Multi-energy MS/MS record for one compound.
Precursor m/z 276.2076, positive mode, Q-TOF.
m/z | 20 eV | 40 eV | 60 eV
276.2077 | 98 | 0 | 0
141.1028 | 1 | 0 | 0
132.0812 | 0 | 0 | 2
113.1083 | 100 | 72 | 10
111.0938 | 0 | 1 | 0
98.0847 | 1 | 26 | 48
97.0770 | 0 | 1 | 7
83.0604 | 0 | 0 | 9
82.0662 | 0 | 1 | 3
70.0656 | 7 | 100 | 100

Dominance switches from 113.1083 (C6H13N2+) to 70.0656 (C4H8N+) across the collision energy range.
- What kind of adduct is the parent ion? [M+H]+
- Label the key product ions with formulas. 113.1083 C6H13N2+; 98.0847 C5H10N2+; 70.0656 C4H8N+
- Suggest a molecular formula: C16H25N3O
- SMILES: CC(C)c1cccc(NC(=O)CN2CCN(C)CC2)c1
